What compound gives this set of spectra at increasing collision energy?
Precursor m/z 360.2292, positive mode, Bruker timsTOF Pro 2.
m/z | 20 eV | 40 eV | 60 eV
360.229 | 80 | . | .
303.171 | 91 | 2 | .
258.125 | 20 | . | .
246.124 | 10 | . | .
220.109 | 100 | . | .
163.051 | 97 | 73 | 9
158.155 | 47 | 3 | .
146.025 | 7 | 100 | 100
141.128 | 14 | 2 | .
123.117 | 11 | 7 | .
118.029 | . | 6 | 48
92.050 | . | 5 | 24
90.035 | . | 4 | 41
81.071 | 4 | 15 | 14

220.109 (C11H14N3O2+) dominates at low energy and 146.025 (C8H4NO2+) at high energy.
ADDUCT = [M+H]+
FRAGMENTS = 303.171 C17H23N2O3+; 258.125 C14H16N3O2+; 246.124 C13H16N3O2+; 220.109 C11H14N3O2+; 163.051 C8H7N2O2+; 158.155 C9H20NO+; 146.025 C8H4NO2+; 141.128 C9H17O+
FORMULA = C20H29N3O3
SMILES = CC(C)CC1CC(NC(=O)Nc2cccc(C(=O)NC3CC3)c2)CCO1
